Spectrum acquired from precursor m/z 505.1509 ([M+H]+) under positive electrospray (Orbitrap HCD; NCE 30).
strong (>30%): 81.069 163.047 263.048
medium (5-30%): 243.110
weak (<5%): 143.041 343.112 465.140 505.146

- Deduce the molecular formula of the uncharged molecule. C24H23F3N4O3S
- Structure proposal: NC(=O)c1cc(-c2ccc(S(=O)(=O)C3CCC(Nc4ccc(C(F)(F)F)cn4)CC3)cc2)ccn1
- Compound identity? CCR6 inhibitor 1
